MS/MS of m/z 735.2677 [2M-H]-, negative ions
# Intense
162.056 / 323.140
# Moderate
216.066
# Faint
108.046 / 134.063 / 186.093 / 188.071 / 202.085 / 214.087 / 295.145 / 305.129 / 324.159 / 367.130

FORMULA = C20H20N2O5
FRAGMENTS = 323.140 C19H19N2O3-, 216.066 C12H10NO3-, 162.056 C9H8NO2-
SMILES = CC1Oc2ccccc2N(CCC(=O)NC(C(=O)O)c2ccccc2)C1=O
INSTRUMENT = Bruker timsTOF Pro 2
COLLISION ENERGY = 40 eV
CCS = 257.4
